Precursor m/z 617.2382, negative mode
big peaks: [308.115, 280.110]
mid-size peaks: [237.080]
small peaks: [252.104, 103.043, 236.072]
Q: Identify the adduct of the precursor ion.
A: [2M-H]-
Q: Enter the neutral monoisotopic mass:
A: 309.1226
Q: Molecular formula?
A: C16H15N5O2
Q: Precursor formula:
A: C32H29N10O4-
Q: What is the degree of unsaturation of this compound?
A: 12
Q: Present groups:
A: amide, methoxy, benzene ring
Q: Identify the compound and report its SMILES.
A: O(C)c1ccc(C(=O)Nc2cccc(-c3nnn[nH]3)c2)c(C)c1
Q: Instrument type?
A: Bruker timsTOF Pro 2
Q: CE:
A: stepped 20/40/60 eV
Q: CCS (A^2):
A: 256.4
